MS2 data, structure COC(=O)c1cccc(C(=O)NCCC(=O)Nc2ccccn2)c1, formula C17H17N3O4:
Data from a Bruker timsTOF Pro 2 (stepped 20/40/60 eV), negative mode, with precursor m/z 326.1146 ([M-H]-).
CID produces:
326.116 14
178.051 65
147.057 78
119.025 2
93.046 100
Ion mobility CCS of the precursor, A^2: 178.9
